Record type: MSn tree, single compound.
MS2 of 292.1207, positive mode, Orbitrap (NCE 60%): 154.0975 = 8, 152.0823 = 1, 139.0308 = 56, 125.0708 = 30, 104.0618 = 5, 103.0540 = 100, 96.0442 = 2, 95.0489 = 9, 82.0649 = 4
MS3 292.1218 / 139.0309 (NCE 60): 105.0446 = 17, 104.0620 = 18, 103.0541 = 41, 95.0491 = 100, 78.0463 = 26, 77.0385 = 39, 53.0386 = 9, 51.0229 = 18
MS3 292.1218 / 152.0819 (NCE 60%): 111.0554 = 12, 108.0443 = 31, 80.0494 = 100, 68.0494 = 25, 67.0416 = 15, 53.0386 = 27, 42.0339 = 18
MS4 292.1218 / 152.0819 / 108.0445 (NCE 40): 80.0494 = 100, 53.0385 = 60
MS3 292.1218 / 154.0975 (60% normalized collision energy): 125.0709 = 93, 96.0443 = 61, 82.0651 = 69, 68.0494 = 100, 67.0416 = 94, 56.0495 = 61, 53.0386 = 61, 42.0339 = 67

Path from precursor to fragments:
C15H19ClN3O+, minus C7H11N3O gives C8H8Cl+
C15H19ClN3O+, minus C8H9Cl gives C7H10N3O+, minus CH4N2 gives C6H6NO+
C15H19ClN3O+, minus C8H7Cl gives C7H12N3O+
Question: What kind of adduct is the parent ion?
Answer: [M+H]+
Question: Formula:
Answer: C15H18ClN3O
Question: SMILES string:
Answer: CC(c1ccc(Cl)cc1)N1CCc2c(n(C)[nH]c2=O)C1
